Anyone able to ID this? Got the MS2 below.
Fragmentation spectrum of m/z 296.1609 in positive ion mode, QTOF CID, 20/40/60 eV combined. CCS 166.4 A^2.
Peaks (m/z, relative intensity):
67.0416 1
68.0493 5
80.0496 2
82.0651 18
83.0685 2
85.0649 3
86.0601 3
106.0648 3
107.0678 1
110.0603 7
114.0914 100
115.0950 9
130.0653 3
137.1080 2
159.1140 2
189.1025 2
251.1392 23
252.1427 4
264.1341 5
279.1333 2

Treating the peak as [M+H]+ leaves a neutral of 296.1609 - 1.0073 = 295.1536 Da.
My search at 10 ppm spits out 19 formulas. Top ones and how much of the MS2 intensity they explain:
C14H21N3O4 +1.4 ppm, 91%
C12H23F2N3OS +2.1 ppm, 87%
C11H22FN3O5 -2.5 ppm, 81%
C9H22ClN7O2 +4.3 ppm, 83%
C8H22N7O3P +4.9 ppm, 90%
Fragment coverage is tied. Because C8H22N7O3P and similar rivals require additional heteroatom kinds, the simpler C14H21N3O4 is chosen (+1.4 ppm; RDBE 6).
Going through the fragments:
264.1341 C13H18N3O3+, loss of methanol (CH4O)
251.1392 C13H19N2O3+, loss of formamide (or NH3 + CO) (CH3NO)
114.0914 C6H12NO+, loss of C8H10N2O3
110.0603 C6H8NO+, loss of C8H14N2O3
106.0648 C7H8N+, loss of C7H14N2O4
82.0651 C5H8N+, loss of C9H14N2O4
68.0493 C4H6N+, loss of C10H16N2O4
Each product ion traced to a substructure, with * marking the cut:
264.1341 *CC1(C(N)=O)CCCN1C(=O)Cc1c(C)noc1C
251.1392 *C1(COC)CCCN1C(=O)Cc1c(C)noc1C
114.0914 *N1CCCC1(*)COC
110.0603 *Cc1c(C)noc1C
We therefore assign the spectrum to COCC1(C(N)=O)CCCN1C(=O)Cc1c(C)noc1C, a compound of formula C14H21N3O4.
